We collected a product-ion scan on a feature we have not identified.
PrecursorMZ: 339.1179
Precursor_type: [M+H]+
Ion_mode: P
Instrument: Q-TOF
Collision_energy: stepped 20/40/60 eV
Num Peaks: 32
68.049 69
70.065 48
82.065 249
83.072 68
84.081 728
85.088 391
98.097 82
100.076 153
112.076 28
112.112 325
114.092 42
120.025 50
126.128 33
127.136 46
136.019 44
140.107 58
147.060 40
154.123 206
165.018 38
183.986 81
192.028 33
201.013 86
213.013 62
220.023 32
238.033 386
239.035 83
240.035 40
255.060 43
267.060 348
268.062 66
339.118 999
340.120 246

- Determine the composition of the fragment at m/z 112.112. C7H14N+
- Name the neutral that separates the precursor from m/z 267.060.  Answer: C4H8O
- Characteristic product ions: 84.081 = tetrahydropyridinium (piperidine type)
- Based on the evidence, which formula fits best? C16H19FN2O3S
- Groups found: nitrile, sulfonamide, benzene ring, piperidine, aryl fluoride
- SMILES: N#Cc1cc(F)ccc1S(=O)(=O)N1CCC(OC2CCC2)CC1
